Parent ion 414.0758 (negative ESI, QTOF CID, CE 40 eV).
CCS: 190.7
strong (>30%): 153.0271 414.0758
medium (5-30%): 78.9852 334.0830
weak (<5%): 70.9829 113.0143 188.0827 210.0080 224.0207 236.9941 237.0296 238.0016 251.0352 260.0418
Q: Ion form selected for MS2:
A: [M-H]-
Q: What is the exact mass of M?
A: 415.0836
Q: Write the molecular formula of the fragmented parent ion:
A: C17H18F2N3O3S2-
Q: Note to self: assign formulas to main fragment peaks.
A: 334.0830 C16H14F2N3OS-; 78.9852 CH3O2S-
Q: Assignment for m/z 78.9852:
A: CH3O2S-
Q: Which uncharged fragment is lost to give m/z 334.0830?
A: CH4O2S
Q: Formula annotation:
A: C17H19F2N3O3S2
Q: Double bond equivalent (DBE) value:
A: 9
Q: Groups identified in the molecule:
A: amide, aniline nitrogen, benzene ring, piperidine, thiazole, aryl fluoride
Q: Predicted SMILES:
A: CS(=O)(=O)CC1CCN(C(=O)c2csc(Nc3cc(F)cc(F)c3)n2)CC1
